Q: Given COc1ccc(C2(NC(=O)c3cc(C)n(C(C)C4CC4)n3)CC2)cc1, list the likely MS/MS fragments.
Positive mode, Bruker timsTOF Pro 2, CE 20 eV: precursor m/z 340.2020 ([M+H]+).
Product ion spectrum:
Product m/z | 69.0701 | 91.0543 | 109.0400 | 126.0666 | 147.0807 | 149.1077 | 164.1076 | 165.0917 | 177.1030 | 194.1295 | 232.1697 | 255.1130 | 272.1397 | 340.2021
Relative | 4 | 3 | 15 | 4 | 42 | 4 | 31 | 5 | 100 | 4 | 6 | 3 | 25 | 31
CCS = 187.0
